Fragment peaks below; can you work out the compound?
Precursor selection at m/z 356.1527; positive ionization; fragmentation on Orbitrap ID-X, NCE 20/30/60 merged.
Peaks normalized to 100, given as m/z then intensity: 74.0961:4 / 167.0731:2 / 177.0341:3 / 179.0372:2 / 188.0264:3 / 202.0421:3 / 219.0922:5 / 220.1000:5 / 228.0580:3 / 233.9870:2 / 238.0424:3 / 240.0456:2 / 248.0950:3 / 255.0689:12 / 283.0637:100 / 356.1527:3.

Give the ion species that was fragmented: [M+H]+. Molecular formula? C20H22ClN3O. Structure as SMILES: CCN(CC)Cc1cc(Nc2ccnc3cc(Cl)ccc23)ccc1O. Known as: amodiaquine.
